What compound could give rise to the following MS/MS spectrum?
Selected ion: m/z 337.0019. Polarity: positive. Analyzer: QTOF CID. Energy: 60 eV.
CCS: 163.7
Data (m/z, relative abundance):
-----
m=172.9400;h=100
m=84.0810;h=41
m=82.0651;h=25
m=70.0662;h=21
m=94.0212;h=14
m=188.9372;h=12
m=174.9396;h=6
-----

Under [M+H]+, neutral M equals 337.0019 - 1.0073 = 335.9946 Da.
Elemental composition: C11H14BrFN2O2S, +0.8 ppm, RDBE 5.
Fragment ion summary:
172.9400 C6H3BrF+, loss of C5H12N2O2S
94.0212 C6H3F+, loss of C5H12BrN2O2S
84.0810 C5H10N+, loss of C6H5BrFNO2S
82.0651 C5H8N+, loss of C6H7BrFNO2S
70.0662 C4H8N+, loss of C7H7BrFNO2S; pyrrolinium (proline/pyrrolidine immonium)
So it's C1CCC(CNS(=O)(=O)c2ccc(F)cc2Br)N1, which fits C11H14BrFN2O2S.
